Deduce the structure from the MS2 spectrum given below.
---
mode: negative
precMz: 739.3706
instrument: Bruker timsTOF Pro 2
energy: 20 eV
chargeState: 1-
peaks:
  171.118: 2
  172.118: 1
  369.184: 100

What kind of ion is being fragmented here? [2M-H]-. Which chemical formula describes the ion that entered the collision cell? C42H51N4O8-. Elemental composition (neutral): C21H26N2O4. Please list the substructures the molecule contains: carboxylic acid; amide; methoxy; tertiary amine; benzene ring; piperidine. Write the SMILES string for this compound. COc1ccc2cccc(CC(=O)N3CCC(N(C)CC(=O)O)CC3)c2c1.
